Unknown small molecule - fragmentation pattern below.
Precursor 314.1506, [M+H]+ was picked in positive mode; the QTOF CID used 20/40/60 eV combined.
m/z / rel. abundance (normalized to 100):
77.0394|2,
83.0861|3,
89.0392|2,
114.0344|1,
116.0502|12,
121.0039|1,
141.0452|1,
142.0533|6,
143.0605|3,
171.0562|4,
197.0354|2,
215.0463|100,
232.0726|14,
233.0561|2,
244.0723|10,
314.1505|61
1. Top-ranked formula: C17H19N3O3
2. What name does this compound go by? 3-(2,2-dimethylpyrrolidine-1-carbonyl)-1-phenyl-1H-pyrazole-5-carboxylic acid
3. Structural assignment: O=C(O)c1cc(C(=O)N2CCCC2(C)C)nn1-c1ccccc1
